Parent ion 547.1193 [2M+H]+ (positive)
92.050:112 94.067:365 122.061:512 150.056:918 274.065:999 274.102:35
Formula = C13H11N3O2S
Fragments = 274.065 C13H12N3O2S+, 122.061 C7H8NO+, 94.067 C6H8N+
Smiles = c1cc(C)cc(=O)n1Cc1nc(-c2ccsc2)no1
Instrument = Bruker timsTOF Pro 2
Collision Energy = stepped 20/40/60 eV
